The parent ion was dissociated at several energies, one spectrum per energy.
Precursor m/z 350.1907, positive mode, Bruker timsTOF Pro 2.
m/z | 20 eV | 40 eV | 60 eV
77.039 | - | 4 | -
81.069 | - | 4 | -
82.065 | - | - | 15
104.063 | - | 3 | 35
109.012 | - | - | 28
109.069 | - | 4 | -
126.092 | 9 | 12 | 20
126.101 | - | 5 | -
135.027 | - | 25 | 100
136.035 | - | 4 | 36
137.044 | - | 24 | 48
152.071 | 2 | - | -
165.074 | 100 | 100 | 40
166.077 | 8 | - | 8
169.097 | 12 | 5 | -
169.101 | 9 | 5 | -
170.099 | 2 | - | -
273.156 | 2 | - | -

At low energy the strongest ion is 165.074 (C10H13S+), but at high energy 135.027 (C8H7S+) outgrows it.
ADDUCT: [M+H]+
FRAGMENTS: 169.097 C8H13N2O2+; 165.074 C10H13S+; 137.044 C8H9S+; 136.035 C8H8S+; 135.027 C8H7S+; 126.092 C7H12NO+; 109.012 C6H5S+; 104.063 C8H8+
FORMULA: C18H27N3O2S
NAME: 4-(carbamoylmethyl)-N-{1-[4-(ethylsulfanyl)phenyl]ethyl}piperidine-1-carboxamide
SMILES: CCSc1ccc(C(C)NC(=O)N2CCC(CC(N)=O)CC2)cc1
